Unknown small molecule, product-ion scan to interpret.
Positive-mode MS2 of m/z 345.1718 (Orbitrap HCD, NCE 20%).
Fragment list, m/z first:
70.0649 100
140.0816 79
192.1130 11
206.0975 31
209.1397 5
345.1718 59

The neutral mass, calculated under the [M+H]+ assumption, is 345.1718 - 1.0073 = 344.1645 Da.
Taking C18H21FN4O2 from the 28 candidates at 5 ppm (-1.0 ppm error, RDBE 10).
Going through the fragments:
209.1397 C10H17N4O+, loss of C8H5FO
206.0975 C12H13FNO+, loss of C6H9N3O
192.1130 C10H14N3O+, loss of C8H8FNO
140.0816 C6H10N3O+, loss of C12H12FNO
70.0649 C4H8N+, loss of C14H14FN3O2; pyrrolinium (proline/pyrrolidine immonium)
Cleavage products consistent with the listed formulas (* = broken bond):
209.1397 *N1CCC(Oc2ccc(N(C)C)nn2)C1
206.0975 *C1CCN(C(=O)Cc2ccc(F)cc2)C1
192.1130 *CCC(C*)Oc1ccc(N(C)C)nn1
140.0816 *Oc1ccc(N(C)C)nn1
ID: CN(C)c1ccc(OC2CCN(C(=O)Cc3ccc(F)cc3)C2)nn1  FORMULA: C18H21FN4O2
